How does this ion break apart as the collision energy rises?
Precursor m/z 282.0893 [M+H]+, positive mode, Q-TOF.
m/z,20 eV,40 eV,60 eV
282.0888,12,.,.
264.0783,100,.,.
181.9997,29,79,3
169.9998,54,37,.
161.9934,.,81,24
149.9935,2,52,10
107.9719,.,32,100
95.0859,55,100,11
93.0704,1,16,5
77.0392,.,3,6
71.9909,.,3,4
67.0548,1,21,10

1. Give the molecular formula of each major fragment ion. 264.0783 C10H13F3N3S+; 181.9997 C4H3F3N3S+; 169.9998 C3H3F3N3S+; 161.9934 C4H2F2N3S+; 149.9935 C3H2F2N3S+; 95.0859 C7H11+; 93.0704 C7H9+; 67.0548 C5H7+
2. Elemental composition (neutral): C10H14F3N3OS
3. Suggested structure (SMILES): OC1CCCCC1CNc1nc(C(F)(F)F)ns1
